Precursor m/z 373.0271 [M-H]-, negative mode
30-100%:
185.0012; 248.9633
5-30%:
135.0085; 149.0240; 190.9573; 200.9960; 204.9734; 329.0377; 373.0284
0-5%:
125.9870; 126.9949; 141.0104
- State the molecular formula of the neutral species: C14H15ClN2O6S
- What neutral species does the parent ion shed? CO2 (carbon dioxide) to 329.0377
- What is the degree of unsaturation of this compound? 8
- What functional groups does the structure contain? carboxylic acid, methoxy, sulfonamide, benzene ring, aryl chloride
- Proposed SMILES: CCc1onc(C)c1NS(=O)(=O)c1cc(OC)c(C(=O)O)cc1Cl
- So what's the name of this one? 5-chloro-4-[(5-ethyl-3-methyl-1,2-oxazol-4-yl)sulfamoyl]-2-methoxybenzoic acid
- Which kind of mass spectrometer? Bruker timsTOF Pro 2
- Which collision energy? 20 eV
- Collision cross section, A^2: 174.6
